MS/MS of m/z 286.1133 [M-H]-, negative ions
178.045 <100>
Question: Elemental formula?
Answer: C14H17N5S
Question: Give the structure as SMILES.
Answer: CCc1cc2c(NCc3[nH]nc(C)c3C)ncnc2s1
Question: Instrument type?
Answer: Bruker timsTOF Pro 2
Question: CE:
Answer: stepped 20/40/60 eV
Question: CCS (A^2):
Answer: 191.7
